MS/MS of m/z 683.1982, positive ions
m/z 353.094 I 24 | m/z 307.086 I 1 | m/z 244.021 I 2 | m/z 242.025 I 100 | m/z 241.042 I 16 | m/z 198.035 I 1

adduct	[2M+Na]+
formula	C17H18N2O3S
smiles	c1(-c2nc(C(=O)NC3(C(=O)O)CCCC3)cs2)ccccc1C
instrument	Bruker timsTOF Pro 2
collision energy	60 eV
ccs	260.6
